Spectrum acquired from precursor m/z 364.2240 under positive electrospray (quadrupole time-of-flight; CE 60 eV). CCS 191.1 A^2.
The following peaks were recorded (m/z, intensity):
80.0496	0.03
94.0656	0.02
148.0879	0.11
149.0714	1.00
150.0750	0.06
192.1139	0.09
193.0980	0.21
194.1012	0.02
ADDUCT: [M+H]+
NEUTRAL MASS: 363.2158
CANDIDATE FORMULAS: C22H28F3N (-1.8 ppm), C19H29N3O4 (+2.5 ppm), C13H30N7O3P (+5.4 ppm), C14H27F2N7O2 (-7.5 ppm); 30 CHNOPSFCl formulas within 10 ppm
FORMULA: C19H29N3O4
GROUPS: amide; pyrazole
SMILES: Cn1nc(C(=O)N(CC2CCOCC2)C2COC2)c2c1C(C)OC(C)C2
